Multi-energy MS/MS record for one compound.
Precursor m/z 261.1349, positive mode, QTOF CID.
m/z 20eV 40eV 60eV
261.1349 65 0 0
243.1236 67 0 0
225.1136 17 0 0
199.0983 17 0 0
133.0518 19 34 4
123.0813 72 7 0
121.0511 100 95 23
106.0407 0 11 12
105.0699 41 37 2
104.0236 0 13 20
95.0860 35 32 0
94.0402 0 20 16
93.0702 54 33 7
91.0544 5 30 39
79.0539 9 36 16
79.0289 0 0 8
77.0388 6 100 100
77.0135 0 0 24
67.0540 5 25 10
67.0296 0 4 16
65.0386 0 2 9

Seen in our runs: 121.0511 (C5H5N4+) tops the low-energy scan, 77.0388 (C6H5+) tops the high-energy scan.
Q: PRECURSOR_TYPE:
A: [M+H]+
Q: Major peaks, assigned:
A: 243.1236 C13H15N4O+; 225.1136 C13H13N4+; 199.0983 C11H11N4+; 133.0518 C6H5N4+; 123.0813 C8H11O+; 121.0511 C5H5N4+; 106.0407 C5H4N3+; 105.0699 C8H9+
Q: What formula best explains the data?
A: C13H16N4O2
Q: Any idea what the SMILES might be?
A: N#Cc1cnc(NC2CC(O)C23CCOCC3)cn1
